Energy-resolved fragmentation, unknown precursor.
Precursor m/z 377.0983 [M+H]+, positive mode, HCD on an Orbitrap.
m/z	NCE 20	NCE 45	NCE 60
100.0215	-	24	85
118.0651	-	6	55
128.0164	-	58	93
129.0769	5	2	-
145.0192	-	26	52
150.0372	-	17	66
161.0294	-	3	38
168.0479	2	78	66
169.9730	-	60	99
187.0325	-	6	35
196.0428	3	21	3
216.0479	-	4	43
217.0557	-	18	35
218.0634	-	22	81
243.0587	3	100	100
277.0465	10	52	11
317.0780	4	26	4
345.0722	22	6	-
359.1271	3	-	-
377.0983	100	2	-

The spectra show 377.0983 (C18H21N2O3S2+) as the strongest signal at low energy, with 243.0587 (C13H11N2OS+) taking its place at high energy.
Which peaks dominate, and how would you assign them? 345.0722 C17H17N2O2S2+, 317.0780 C16H17N2OS2+, 277.0465 C13H13N2OS2+, 243.0587 C13H11N2OS+, 187.0325 C10H7N2S+, 169.9730 C6H4NOS2+. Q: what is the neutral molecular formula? C18H20N2O3S2. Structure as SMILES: CCC(Sc1nc2c(c(=O)n1-c1ccc(C)cc1)SCC2)C(=O)OC.
